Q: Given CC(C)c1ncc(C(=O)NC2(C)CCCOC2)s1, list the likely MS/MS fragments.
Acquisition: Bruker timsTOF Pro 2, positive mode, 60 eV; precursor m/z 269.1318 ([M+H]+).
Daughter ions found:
m/z 84.9987 I 5 "C3H3NS+"; m/z 86.0065 I 11 "C3H4NS+"; m/z 94.0658 I 3 "C6H8N+"; m/z 112.0220 I 100 "C5H6NS+"; m/z 113.0298 I 70 "C5H7NS+"; m/z 128.0533 I 13 "C6H10NS+"; m/z 155.0278 I 16 "C6H7N2OS+".
